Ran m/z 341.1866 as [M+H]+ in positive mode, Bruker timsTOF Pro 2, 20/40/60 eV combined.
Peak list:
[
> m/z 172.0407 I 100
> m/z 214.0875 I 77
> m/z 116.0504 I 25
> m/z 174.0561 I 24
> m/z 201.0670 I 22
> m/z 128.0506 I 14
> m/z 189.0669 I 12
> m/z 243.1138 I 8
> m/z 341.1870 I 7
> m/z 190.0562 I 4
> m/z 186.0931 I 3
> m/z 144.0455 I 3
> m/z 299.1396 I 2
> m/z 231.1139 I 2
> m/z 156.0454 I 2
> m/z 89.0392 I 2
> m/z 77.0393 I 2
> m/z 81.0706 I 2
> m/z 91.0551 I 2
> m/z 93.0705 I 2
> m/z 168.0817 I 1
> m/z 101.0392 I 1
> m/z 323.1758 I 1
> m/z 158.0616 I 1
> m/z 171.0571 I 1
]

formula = C20H24N2O3
smiles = CCCOc1nc2ccccc2cc1C(=O)N1CCC12CCOCC2
